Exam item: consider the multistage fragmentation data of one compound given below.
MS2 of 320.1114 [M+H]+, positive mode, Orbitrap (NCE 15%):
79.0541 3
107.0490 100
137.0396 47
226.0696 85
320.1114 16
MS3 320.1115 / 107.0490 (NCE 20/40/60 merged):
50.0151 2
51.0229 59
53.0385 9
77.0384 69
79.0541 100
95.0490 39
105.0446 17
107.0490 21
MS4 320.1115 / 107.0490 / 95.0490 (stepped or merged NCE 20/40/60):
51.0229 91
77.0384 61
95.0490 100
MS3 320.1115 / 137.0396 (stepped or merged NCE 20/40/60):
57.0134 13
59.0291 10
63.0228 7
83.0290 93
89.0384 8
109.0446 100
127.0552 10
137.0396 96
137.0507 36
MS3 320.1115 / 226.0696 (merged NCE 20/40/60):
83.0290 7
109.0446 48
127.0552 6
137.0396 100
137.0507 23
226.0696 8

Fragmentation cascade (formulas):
C17H19FNO2S+, minus C10H12FNOS gives C7H7O+, minus C gives C6H7O+
C17H19FNO2S+, minus C9H13NOS gives C8H6FO+
C17H19FNO2S+, minus C6H6O gives C11H13FNOS+
Q: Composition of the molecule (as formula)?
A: C17H18FNO2S
Q: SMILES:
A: Cc1ccc(C(=O)N2CCSC(c3ccco3)CC2)cc1F
